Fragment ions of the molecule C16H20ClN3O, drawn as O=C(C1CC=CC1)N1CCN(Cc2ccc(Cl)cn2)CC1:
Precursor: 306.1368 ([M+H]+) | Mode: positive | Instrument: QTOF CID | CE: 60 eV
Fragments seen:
169.0531 104 | 167.0368 24 | 140.0255 59 | 126.0106 1000 | 122.0595 55
117.0570 48 | 114.0108 48 | 99.0918 418 | 98.9994 167 | 90.0342 274
85.0757 212 | 84.0680 228 | 83.0602 131 | 72.9845 28 | 70.0650 128
67.0542 664 | 65.0382 237
CCS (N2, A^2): 176.7
